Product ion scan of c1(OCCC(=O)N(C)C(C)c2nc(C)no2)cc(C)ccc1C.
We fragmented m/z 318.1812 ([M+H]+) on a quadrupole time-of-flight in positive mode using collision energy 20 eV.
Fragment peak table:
large: 177.0915 [C11H13O2+], 196.1086 [C9H14N3O2+]
medium: 135.0813 [C9H11O+], 142.0979 [C6H12N3O+], 318.1829 [C17H24N3O3+]
Ion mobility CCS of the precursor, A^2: 182.2
